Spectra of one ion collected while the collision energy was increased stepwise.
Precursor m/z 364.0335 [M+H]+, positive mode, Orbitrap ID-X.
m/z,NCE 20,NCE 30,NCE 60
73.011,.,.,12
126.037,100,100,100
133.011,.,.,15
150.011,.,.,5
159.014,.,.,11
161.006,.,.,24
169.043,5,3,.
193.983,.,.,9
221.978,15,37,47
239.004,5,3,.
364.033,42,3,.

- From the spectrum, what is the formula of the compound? C16H14ClN3OS2
- Canonical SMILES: Cc1csc(CCNC(=O)c2sc(Cl)nc2-c2ccccc2)n1
- Compound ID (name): 2-chloro-N-[2-(4-methyl-1,3-thiazol-2-yl)ethyl]-4-phenyl-1,3-thiazole-5-carboxamide
